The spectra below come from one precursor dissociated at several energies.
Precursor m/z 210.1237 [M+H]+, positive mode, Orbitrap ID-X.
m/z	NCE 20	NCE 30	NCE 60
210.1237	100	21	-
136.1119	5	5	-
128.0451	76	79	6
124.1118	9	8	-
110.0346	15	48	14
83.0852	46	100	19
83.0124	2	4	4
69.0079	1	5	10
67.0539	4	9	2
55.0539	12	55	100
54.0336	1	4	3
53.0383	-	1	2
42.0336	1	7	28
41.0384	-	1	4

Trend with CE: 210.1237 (C10H16N3O2+) dominant early, 55.0539 (C4H7+) dominant late.
Question: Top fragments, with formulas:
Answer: 128.0451 C4H6N3O2+, 110.0346 C4H4N3O+, 83.0852 C6H11+, 55.0539 C4H7+
Question: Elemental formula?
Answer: C10H15N3O2
Question: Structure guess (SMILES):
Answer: Cc1c(C(=O)O)nnn1CC1CCCC1
